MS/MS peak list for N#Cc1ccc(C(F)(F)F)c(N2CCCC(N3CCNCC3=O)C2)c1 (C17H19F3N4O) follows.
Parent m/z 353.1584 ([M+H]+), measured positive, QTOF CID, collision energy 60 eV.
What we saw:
179.0419 100 C9H5F2N2+
197.0323 100 C9H4F3N2+
170.0221 76 C8H3F3N+
152.0307 73 C8H4F2N+
193.0770 45
159.0360 37
205.0577 33 C11H7F2N2+
185.0512 30 C11H6FN2+
192.0683 28 C13H8N2+
233.0889 27 C13H11F2N2+
177.0264 24 C9H3F2N2+
213.0829 22
253.0955 17 C13H12F3N2+
211.0479 16 C10H6F3N2+
191.0425 16
173.0514 14 C10H6FN2+
